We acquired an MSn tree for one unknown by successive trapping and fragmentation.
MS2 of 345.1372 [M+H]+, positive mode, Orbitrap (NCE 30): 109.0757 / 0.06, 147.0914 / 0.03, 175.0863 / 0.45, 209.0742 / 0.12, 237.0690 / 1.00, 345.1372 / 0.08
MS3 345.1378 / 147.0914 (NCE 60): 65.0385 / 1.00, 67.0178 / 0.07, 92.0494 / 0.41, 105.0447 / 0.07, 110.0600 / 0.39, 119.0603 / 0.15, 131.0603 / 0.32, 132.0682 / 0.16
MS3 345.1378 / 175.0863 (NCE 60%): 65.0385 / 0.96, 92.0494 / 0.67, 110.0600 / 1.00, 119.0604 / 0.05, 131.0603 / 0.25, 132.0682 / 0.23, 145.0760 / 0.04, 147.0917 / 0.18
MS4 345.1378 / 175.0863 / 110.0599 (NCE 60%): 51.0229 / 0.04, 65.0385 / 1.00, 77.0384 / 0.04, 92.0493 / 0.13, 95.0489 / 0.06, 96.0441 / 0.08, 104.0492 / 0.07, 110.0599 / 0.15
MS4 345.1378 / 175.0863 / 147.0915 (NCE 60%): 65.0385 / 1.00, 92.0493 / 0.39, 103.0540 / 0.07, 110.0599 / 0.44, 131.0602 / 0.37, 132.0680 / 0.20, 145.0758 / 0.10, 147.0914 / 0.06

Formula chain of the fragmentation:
C17H21N4O2S+, minus C8H10N2O2S gives C9H11N2+
C17H21N4O2S+, minus C7H10N2OS gives C10H11N2O+, minus CO gives C9H11N2+
- Determine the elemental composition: C17H20N4O2S
- Structure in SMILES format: C(C(=O)Nc1ncccc1C)C1CSc2nc(C(C)C)cc(=O)n21
